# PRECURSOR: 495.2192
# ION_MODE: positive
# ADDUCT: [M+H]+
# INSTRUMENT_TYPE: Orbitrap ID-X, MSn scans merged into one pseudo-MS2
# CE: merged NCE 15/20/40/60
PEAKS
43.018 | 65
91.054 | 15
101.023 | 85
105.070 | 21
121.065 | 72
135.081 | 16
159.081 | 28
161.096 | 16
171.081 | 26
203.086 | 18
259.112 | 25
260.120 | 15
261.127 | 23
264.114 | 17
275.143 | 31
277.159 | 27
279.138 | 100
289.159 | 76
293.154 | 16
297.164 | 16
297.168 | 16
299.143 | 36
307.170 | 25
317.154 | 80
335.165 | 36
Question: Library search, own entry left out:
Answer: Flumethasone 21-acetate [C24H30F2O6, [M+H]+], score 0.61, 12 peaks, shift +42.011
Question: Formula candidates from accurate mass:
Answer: C26H32F2O7 (+0.6 ppm), C20H33F6N2O3P (-2.8 ppm), C22H26N10O4 (-3.9 ppm), C30H36ClO2P (-4.5 ppm); 150 CHNOPSFCl formulas within 5 ppm
Question: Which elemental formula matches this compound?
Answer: C26H32F2O7
Question: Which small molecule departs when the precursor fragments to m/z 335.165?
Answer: C7H9FO3
Question: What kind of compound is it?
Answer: Lipids and lipid-like molecules > Steroids and steroid derivatives > Pregnane steroids
Question: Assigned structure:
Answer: CC(=O)OCC(=O)C1(OC(C)=O)C(C)CC2C3CC(F)C4=CC(=O)C=CC4(C)C3(F)C(O)CC21C
Question: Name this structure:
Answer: Diflorasone diacetate
